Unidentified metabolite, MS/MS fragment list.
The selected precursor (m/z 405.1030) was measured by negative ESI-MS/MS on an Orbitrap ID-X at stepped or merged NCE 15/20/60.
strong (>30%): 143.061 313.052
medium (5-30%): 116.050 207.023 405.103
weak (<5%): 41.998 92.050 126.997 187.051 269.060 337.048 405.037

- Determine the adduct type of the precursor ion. [M-H]-
- Formula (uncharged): C21H18N4O3S
- Elucidated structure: O=S(=O)(Nc1ccc(OCc2ccncc2)cc1)c1cnn(-c2ccccc2)c1
